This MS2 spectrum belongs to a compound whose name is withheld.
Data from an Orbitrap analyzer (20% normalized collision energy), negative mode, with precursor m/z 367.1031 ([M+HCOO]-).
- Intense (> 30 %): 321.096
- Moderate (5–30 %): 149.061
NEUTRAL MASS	322.1053
PRECURSOR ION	C17H19O9-
FRAGMENTS	149.061 C9H9O2-
FORMULA	C16H18O7
RDBE	8
CLASS	Naphthopyranones
NP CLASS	Polyketides / Naphthalenes / Naphthoquinones
GROUPS	ketone; phenol; alcohol; benzene ring
SMILES	CC1OC(CCO)CC2(O)C(=O)c3cccc(O)c3C(=O)C12O
REPORTED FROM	Streptomyces hebeiensis
